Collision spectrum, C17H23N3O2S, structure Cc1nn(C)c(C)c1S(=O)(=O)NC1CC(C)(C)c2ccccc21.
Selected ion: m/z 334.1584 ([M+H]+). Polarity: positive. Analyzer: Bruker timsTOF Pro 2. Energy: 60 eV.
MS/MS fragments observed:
  68.0497|3
  70.0653|4
  82.0653|10 (C5H8N+)
  91.0542|11 (C7H7+)
  95.0607|21 (C5H7N2+)
  105.0701|8 (C8H9+)
  109.0763|100 (C6H9N2+)
  110.0840|44 (C6H10N2+)
  111.0917|47 (C6H11N2+)
  115.0544|6 (C9H7+)
  117.0702|14 (C9H9+)
  125.0715|8
  130.0780|7 (C10H10+)
  145.1015|9 (C11H13+)
  173.0386|3
  190.0648|4
